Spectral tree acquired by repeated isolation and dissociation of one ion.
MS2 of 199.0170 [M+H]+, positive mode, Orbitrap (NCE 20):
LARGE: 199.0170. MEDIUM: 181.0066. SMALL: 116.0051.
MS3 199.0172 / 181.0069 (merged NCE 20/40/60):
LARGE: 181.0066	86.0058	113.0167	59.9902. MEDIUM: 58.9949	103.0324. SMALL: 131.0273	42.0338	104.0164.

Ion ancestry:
C7H7N2O3S+, minus H2O gives C7H5N2O2S+
1. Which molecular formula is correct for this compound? C7H6N2O3S
2. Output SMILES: c1nc2n(c(=O)c1C(=O)O)CCS2
